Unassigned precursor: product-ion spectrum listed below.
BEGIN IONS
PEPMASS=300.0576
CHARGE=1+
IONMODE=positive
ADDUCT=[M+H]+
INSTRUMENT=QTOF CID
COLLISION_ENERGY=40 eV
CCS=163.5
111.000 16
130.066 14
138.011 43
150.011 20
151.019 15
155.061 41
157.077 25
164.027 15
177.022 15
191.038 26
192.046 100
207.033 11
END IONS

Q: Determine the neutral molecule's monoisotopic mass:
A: 299.0495
Q: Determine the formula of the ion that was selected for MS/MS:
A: C12H15ClN3O2S+
Q: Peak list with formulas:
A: 191.038 C10H8ClN2+; 157.077 C10H9N2+; 111.000 C6H4Cl+
Q: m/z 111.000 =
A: C6H4Cl+
Q: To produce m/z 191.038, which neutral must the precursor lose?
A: C2H7NO2S
Q: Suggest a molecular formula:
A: C12H14ClN3O2S
Q: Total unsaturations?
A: 7
Q: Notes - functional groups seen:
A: sulfonamide; benzene ring; pyrazole; aryl chloride
Q: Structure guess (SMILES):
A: Cc1c(S(=O)(=O)N(C)C)cnn1-c1ccccc1Cl
